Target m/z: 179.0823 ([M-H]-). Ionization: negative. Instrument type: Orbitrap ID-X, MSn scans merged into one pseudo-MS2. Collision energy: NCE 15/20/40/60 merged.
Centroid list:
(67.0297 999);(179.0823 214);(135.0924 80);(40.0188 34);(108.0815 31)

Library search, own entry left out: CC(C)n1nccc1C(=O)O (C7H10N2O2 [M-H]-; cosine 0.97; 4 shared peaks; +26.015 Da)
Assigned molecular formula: C9H12N2O2
Assign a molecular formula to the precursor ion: C9H11N2O2-
Give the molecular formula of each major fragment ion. 135.0924 C8H11N2-; 67.0297 C3H3N2-
Detected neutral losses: CO2 (carbon dioxide) to 135.0924
Which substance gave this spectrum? 1-cyclopentyl-1H-pyrazole-5-carboxylic acid
Please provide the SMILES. O=C(O)c1ccnn1C1CCCC1
